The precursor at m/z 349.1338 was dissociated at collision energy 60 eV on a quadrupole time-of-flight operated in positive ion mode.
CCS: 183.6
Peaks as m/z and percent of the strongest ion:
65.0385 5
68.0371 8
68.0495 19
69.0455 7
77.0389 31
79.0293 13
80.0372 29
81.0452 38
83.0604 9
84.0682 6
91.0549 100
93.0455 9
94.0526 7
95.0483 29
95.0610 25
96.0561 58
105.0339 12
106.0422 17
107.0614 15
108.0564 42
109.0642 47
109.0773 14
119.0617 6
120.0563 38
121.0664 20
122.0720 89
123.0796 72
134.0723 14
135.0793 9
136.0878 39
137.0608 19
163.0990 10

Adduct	[M+H]+
Neutral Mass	348.1256
Fragments	136.0878 C7H10N3+; 123.0796 C8H11O+; 122.0720 C6H8N3+; 109.0642 C7H9O+; 108.0564 C5H6N3+; 96.0561 C4H6N3+; 91.0549 C7H7+; 81.0452 C4H5N2+
Formula	C16H20N4O3S
Groups	methoxy, aniline nitrogen, sulfonamide, benzene ring, piperazine
Smiles	COc1ccc(S(=O)(=O)N2CCN(c3cnccn3)CC2)cc1C
Name	2-[4-(4-methoxy-3-methylbenzenesulfonyl)piperazin-1-yl]pyrazine
